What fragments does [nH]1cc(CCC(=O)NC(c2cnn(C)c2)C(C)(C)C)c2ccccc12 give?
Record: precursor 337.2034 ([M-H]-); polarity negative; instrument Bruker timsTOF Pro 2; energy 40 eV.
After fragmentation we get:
m/z: 208.1460, 81.0459, 337.2035, 144.0813, 142.0659, 126.0920, 149.1071, 187.0871, 91.0300
Intensity: 100, 27, 13, 11, 6, 3, 2, 2, 2
assignment: C11H18N3O-, C4H5N2-, C20H25N4O-, C10H10N-, C10H8N-, C7H12NO-, C9H13N2-, C11H11N2O-, C5H3N2-
